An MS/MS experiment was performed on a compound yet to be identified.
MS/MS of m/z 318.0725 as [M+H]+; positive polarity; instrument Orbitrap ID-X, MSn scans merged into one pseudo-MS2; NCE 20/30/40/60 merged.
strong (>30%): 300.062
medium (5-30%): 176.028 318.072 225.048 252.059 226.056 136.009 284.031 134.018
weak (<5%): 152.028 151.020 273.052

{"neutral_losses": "H2O (water) to 300.062", "formula": "C15H15N3OS2", "smiles": "c1(C(O)CNc2ncnc3ccsc23)ccc(SC)cc1"}
